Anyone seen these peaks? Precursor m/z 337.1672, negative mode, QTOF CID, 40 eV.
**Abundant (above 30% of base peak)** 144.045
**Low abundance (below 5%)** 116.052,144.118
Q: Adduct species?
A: [M-H]-
Q: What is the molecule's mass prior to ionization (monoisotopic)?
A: 338.1743
Q: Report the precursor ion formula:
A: C19H21N4O2-
Q: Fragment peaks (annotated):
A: 144.045 C9H6NO-
Q: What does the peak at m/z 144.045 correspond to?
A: C9H6NO-
Q: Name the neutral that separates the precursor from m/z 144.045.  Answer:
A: C10H15N3O
Q: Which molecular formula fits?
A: C19H22N4O2
Q: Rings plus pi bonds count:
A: 11
Q: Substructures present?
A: amide, benzene ring, pyridine, pyrazole
Q: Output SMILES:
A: c1(=O)[nH]c(C(=O)NCC(C)Cn2nc(C)cc2C)cc2ccccc12
